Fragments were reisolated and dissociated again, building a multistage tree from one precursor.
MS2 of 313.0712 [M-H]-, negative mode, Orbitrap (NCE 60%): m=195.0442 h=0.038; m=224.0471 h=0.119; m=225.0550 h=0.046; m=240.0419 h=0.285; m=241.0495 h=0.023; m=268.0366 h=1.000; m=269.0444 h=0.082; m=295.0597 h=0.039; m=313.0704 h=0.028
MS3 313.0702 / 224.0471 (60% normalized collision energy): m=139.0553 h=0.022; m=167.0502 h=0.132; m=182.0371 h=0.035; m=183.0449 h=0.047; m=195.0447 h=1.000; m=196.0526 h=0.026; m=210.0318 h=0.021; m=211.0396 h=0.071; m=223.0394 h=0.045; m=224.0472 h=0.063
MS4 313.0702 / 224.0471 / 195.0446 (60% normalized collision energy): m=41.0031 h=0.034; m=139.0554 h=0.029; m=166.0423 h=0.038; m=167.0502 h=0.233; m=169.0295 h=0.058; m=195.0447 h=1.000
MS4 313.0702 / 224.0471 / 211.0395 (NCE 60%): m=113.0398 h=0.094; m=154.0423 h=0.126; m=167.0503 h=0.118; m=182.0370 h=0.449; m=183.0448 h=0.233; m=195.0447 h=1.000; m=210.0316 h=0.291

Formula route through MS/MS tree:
C17H13O6-, minus C3H5O3 gives C14H8O3-, minus CHO gives C13H7O2-
C17H13O6-, minus C3H5O3 gives C14H8O3-, minus CH gives C13H7O3-
formula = C17H14O6
class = Anthraquinones
smiles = CC(O)Cc1cc(O)c2c(c1)C(=O)c1cc(O)cc(O)c1C2=O
name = 1,3,8-trihydroxy-6-[(2S)-2-hydroxypropyl]anthracene-9,10-dione
